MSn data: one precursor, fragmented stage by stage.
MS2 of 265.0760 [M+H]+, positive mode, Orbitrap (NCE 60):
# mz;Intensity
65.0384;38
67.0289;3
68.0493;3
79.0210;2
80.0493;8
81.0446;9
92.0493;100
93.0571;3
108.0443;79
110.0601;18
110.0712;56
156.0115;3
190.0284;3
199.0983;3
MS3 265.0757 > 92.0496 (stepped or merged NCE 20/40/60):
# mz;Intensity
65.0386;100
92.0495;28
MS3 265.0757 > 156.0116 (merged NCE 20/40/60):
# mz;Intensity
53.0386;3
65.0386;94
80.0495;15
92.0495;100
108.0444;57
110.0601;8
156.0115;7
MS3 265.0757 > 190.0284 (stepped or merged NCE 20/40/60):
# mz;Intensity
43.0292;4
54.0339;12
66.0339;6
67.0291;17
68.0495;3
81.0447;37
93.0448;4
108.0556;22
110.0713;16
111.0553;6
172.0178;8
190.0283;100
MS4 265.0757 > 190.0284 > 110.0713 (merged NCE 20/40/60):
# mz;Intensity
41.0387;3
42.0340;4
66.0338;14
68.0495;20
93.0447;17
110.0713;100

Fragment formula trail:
C11H13N4O2S+ -(C5H7N3O2S)-> C6H6N+
C11H13N4O2S+ -(C5H7N3)-> C6H6NO2S+
FORMULA: C11H12N4O2S
NAME: sulfamerazine
SMILES: c1(C)ccnc(NS(=O)(=O)c2ccc(N)cc2)n1
